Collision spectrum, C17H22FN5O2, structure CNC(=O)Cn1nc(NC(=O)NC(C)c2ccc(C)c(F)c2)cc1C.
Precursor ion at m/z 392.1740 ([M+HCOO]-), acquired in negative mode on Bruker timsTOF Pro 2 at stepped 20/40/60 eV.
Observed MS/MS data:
strong (>30%): 167.094 [C7H11N4O-] 346.168 [C17H21FN5O2-]
medium (5-30%): 108.057 [C5H6N3-] 95.049 193.073 [C8H9N4O2-] 110.072 [C5H8N3-]
weak (<5%): 178.067 [C10H9FNO-] 136.052 [C6H6N3O-]
CCS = 200.0
